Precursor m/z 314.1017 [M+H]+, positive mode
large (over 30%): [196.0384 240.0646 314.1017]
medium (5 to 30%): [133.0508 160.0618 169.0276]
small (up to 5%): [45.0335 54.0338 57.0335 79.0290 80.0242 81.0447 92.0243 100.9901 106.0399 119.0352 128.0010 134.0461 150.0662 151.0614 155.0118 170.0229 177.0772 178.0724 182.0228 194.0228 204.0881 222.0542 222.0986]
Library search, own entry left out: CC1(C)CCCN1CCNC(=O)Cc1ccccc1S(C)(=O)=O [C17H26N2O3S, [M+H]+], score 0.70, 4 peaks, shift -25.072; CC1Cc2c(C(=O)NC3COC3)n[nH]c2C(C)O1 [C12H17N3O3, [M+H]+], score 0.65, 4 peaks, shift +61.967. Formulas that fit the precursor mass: C12H16ClN5O3 (+0.8 ppm), C15H17F2NO2S (-1.2 ppm), C10H12FN7O4 (+3.0 ppm), C10H15N7O3S (-4.1 ppm); 25 CHNOPSFCl formulas within 5 ppm. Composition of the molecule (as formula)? C12H16ClN5O3. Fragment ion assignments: 240.0646 C9H11ClN5O+; 196.0384 C7H7ClN5+; 178.0724 C7H8N5O+; 169.0276 C6H6ClN4+; 160.0618 C7H6N5+; 155.0118 C5H4ClN4+; 133.0508 C6H5N4+. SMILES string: OCC(O)Cn1cnc(Cl)c2nc(N3CCOCC3)nc1-2. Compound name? 3-[6-chloro-8-(4-morpholinyl)-3H-purin-3-yl]-1,2-propanediol. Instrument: Orbitrap ID-X, MSn scans merged into one pseudo-MS2. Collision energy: NCE 20/40/45/60 merged.
